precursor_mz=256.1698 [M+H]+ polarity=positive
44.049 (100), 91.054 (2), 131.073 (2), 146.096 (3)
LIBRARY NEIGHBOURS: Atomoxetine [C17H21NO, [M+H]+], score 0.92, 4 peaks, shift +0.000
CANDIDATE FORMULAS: C17H21NO (+0.8 ppm), C7H19F2N7O (+2.4 ppm), C14H22FNO2 (-3.7 ppm); 4 CHNOPSFCl formulas within 5 ppm
FORMULA: C17H21NO
RDBE: 8
INSTRUMENT: Orbitrap ID-X
COLLISION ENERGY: NCE 60
